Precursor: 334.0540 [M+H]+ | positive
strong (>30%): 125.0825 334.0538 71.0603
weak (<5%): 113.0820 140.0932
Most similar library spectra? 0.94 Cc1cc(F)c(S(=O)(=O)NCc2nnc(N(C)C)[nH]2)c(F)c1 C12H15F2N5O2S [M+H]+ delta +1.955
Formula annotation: C11H13ClFN5O2S
Product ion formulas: 125.0825 C5H9N4+
Proposed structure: CN(C)c1nnc(CNS(=O)(=O)c2cc(Cl)ccc2F)[nH]1
Which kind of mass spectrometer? Bruker timsTOF Pro 2
Energy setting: stepped 20/40/60 eV
CCS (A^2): 172.5
